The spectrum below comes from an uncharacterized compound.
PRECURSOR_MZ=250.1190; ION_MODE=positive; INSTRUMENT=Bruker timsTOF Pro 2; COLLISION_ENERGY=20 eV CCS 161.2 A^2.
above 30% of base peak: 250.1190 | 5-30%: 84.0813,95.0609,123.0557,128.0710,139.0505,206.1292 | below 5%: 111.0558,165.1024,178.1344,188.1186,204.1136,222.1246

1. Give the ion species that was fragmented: [M+H]+
2. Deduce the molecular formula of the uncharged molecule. C12H15N3O3
3. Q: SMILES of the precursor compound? Cc1nccc(C(=O)N2CCCCC2C(=O)O)n1
